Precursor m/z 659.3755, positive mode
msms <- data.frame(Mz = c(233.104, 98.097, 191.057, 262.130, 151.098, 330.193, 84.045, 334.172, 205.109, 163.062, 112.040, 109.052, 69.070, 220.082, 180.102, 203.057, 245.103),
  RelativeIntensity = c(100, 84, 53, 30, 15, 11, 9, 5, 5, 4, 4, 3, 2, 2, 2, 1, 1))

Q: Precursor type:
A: [2M+H]+
Q: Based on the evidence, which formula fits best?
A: C17H23N5O2
Q: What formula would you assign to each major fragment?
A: 233.104 C11H13N4O2+, 191.057 C8H7N4O2+, 98.097 C6H12N+
Q: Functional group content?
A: amide; lactam; nitrile; pyrazole
Q: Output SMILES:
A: CC(C)n1cc(C#N)c(NC(=O)C2CC(=O)N(C3CCCC3)C2)n1
Q: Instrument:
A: Bruker timsTOF Pro 2
Q: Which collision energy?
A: 60 eV
Q: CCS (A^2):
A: 262.7
